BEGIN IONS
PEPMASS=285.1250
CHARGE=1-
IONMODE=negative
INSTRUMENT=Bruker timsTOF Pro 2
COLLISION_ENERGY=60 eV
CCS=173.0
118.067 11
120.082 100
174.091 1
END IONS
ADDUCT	[M-H]-
NEUTRAL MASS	286.1317
FORMULA	C16H18N2O3
FRAGMENTS	120.082 C8H10N-; 118.067 C8H8N-
GROUPS	amide, benzene ring, furan
SMILES	Cc1ccc(NC(=O)CCNC(=O)c2ccco2)cc1C
NAME	N-(3,4-dimethylphenyl)-3-[(furan-2-yl)formamido]propanamide
